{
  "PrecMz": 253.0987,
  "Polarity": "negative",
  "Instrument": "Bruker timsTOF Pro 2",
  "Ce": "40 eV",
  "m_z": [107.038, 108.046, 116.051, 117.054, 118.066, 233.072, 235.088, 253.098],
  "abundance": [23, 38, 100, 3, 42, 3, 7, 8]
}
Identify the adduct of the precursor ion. [M-H]-. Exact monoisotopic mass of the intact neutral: 254.1055. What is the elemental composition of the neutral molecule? C15H14N2O2. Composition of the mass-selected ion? C15H13N2O2-. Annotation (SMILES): Cc1cc(=O)c(C(=O)N2CCc3ccccc32)c[nH]1.
